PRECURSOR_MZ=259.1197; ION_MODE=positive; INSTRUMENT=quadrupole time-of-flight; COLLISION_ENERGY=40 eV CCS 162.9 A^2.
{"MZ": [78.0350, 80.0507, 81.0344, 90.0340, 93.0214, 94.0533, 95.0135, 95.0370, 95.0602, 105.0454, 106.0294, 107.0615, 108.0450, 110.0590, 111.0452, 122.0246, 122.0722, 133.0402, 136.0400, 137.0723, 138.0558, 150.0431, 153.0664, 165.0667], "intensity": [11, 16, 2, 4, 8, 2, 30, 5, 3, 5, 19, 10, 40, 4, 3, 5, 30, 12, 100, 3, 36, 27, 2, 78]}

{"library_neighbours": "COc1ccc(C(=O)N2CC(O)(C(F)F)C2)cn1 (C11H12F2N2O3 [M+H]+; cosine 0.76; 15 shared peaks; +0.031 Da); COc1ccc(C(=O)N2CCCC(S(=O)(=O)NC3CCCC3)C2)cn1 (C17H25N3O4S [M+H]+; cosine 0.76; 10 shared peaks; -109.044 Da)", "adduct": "[M+H]+", "candidate_formulas": "C13H14N4O2 (+2.9 ppm), C8H20FN2O4P (-7.9 ppm), C12H18O6 (+8.1 ppm); 16 CHNOPSFCl formulas within 10 ppm", "formula": "C13H14N4O2", "fragments": "165.0667 C8H9N2O2+; 136.0400 C7H6NO2+; 108.0450 C6H6NO+", "smiles": "COc1ccc(C(=O)N2CCc3[nH]ncc3C2)cn1"}
